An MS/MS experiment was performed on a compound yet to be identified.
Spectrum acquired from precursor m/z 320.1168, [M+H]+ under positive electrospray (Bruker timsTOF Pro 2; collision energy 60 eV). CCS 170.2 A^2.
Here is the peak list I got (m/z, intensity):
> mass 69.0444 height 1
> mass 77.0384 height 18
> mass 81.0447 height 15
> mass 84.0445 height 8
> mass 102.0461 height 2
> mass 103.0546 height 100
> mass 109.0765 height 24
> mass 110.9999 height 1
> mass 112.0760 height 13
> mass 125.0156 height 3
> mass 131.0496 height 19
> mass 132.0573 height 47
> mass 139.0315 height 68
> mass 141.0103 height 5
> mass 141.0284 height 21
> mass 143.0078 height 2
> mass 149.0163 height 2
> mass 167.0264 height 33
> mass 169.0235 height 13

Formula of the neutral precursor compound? C16H18ClN3O2. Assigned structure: O=C(NCCCn1cccn1)C1COc2ccc(Cl)cc2C1.
